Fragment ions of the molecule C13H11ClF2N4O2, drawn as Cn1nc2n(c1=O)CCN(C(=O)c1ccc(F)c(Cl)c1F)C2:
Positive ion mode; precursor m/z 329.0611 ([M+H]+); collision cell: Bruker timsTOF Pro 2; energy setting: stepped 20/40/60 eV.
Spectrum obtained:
s (> 30 %) | 174.976 [C7H2ClF2O+] / 329.062 [C13H12ClF2N4O2+]
m (5–30 %) | 96.984 / 112.051 [C4H6N3O+] / 146.981 [C6H2ClF2+]
w (≤ 5 %) | 69.044 / 110.097 / 112.012 [C6H2F2+] / 218.019 [C9H7ClF2NO+]
